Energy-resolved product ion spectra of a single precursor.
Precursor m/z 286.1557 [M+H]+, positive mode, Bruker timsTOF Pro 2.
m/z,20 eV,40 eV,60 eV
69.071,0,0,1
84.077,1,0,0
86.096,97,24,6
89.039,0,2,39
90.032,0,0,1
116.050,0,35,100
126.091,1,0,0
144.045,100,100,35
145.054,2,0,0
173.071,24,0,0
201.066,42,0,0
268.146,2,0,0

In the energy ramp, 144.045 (C9H6NO+) starts as the base peak and 116.050 (C8H6N+) ends as it.
1. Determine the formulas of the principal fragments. 201.066 C11H9N2O2+, 173.071 C10H9N2O+, 144.045 C9H6NO+, 116.050 C8H6N+, 86.096 C5H12N+
2. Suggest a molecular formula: C16H19N3O2
3. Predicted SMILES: c1c(C(=O)NCC(=O)N2CCCCC2)cn2ccccc12
4. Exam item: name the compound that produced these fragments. N-[2-oxo-2-(piperidin-1-yl)ethyl]indolizine-2-carboxamide
